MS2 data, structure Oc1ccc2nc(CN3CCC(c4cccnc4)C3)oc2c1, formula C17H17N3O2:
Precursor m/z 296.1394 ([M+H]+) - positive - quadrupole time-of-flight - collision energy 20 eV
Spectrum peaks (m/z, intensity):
Peak m/z:
161.1078 296.1401 149.1078 148.0399
rel_int:
100.0 55.8 41.4 25.5
